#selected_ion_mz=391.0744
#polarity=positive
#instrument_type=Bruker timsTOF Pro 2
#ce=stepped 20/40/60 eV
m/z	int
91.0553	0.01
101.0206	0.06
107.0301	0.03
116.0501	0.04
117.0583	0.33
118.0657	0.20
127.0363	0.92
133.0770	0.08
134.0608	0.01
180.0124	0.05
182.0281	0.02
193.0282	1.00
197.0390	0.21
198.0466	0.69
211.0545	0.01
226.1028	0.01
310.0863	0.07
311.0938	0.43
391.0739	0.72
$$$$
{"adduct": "[M+H]+", "fragments": "311.0938 C16H13F4NO+; 118.0657 C8H8N+", "formula": "C16H14F4N2O3S", "rdbe": "9", "smiles": "c1(S(N)(=O)=O)ccc2c(c1)N(Cc1c(F)cccc1OC(F)(F)F)CC2"}
